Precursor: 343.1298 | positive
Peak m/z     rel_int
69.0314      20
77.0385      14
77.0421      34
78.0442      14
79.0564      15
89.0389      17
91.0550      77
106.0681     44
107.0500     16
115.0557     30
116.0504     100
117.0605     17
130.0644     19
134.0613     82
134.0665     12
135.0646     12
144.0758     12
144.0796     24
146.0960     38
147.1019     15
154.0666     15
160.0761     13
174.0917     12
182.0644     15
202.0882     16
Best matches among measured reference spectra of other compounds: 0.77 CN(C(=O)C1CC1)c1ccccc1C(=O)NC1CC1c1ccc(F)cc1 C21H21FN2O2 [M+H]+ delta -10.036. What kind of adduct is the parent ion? [M+H]+. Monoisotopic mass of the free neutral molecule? 342.1216. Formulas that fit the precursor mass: C9H20F2N8S2 (+1.4 ppm), C18H18N2O5 (+2.8 ppm), C17H19N4O2P (-6.0 ppm), C15H20ClFN4O2 (-9.8 ppm); 74 CHNOPSFCl formulas within 10 ppm. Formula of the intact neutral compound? C18H18N2O5. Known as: 5-({[2-(N-methylcyclopropaneamido)phenyl]formamido}methyl)furan-2-carboxylic acid. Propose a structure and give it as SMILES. CN(C(=O)C1CC1)c1ccccc1C(=O)NCc1ccc(C(=O)O)o1. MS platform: Bruker timsTOF Pro 2. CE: 60 eV. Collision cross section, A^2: 171.3.
